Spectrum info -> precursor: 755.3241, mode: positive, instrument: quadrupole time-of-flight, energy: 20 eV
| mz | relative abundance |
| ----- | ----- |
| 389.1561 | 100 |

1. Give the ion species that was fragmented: [2M+Na]+
2. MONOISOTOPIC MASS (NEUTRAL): 366.1667
3. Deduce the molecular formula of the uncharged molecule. C18H21F3N4O
